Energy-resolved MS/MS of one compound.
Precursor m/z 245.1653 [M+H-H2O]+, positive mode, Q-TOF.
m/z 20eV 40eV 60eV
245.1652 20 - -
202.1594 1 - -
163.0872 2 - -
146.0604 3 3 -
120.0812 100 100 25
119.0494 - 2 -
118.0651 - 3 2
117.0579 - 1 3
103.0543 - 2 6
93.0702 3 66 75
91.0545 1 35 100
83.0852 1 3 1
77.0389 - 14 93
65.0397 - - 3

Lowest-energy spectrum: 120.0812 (C8H10N+) on top. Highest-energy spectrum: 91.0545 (C7H7+) on top.
{"fragments": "120.0812 C8H10N+, 93.0702 C7H9+, 91.0545 C7H7+, 77.0389 C6H5+", "formula": "C15H22N2O2", "smiles": "O=C(NCc1ccccc1CO)NCC1CCCC1"}
